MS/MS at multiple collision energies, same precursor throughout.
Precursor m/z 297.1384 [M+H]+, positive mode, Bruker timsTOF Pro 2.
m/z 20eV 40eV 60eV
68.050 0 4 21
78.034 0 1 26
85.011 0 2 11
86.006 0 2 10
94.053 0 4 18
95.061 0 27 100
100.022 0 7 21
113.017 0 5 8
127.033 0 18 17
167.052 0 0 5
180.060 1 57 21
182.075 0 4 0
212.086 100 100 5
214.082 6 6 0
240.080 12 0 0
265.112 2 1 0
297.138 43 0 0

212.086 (C9H14N3OS+) is most intense at low collision energy but is overtaken by 95.061 (C5H7N2+) at high collision energy.
Annotate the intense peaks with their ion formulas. 240.080 C10H14N3O2S+; 212.086 C9H14N3OS+; 180.060 C8H10N3S+; 127.033 C5H7N2S+; 95.061 C5H7N2+; 94.053 C5H6N2+; 78.034 C5H4N+; 68.050 C4H6N+. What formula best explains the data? C13H20N4O2S. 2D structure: COCCc1nsc(N2CCCC2C(=O)NC2CC2)n1.
